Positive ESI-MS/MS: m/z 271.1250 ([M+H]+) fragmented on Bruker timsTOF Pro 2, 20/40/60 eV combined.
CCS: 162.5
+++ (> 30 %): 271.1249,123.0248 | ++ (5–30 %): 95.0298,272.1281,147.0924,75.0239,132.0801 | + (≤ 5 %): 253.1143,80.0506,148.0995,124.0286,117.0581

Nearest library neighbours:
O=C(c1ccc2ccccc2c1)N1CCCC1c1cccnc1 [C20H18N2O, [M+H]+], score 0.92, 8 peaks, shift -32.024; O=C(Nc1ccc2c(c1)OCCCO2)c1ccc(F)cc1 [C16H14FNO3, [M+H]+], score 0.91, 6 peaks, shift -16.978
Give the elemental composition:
C16H15FN2O
List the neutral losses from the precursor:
H2O (water) to 253.1143
Canonical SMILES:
O=C(c1ccccc1F)N1CCCC1c1cccnc1
Give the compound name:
3-[1-(2-fluorobenzoyl)pyrrolidin-2-yl]pyridine
